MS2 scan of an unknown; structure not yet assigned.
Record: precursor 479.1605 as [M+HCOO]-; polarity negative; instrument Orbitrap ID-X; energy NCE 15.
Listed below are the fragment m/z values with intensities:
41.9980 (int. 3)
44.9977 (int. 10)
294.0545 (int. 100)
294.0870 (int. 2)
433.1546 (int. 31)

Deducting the [M+HCOO]- adduct from the precursor gives 479.1605 - 44.9982 = 434.1623 Da.
Got 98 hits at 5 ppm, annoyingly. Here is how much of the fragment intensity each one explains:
C20H26N4O5S -0.2 ppm, 100%
C23H23ClN6O +0.3 ppm, 100%
C22H23N6O2P +0.7 ppm, 100%
C26H24F2N2S -1.2 ppm, 100%
C23H22F4N2O2 +1.3 ppm, 100%
While C20H26N4O5S and C23H23ClN6O explain an equal share of the peaks, the assignment goes to C20H26N4O5S (-0.2 ppm, RDBE 10).
Given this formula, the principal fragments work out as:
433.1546 C20H25N4O5S-, loss of formic acid from the adduct (CH2O2)
294.0545 C12H12N3O4S-, loss of C9H15NO3
41.9980 CNO-, loss of C20H27N3O6S; cyanate
Substructures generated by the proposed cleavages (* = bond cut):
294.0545 *c1nnc(-c2ccc(S(=O)(=O)N3CCOCC3)cc2)o1
Which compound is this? N-(4-METHYLCYCLOHEXYL)-5-[4-(MORPHOLINE-4-SULFONYL)PHENYL]-1,3,4-OXADIAZOLE-2-CARBOXAMIDE, C20H26N4O5S, SMILES CC1CCC(NC(=O)c2nnc(-c3ccc(S(=O)(=O)N4CCOCC4)cc3)o2)CC1.
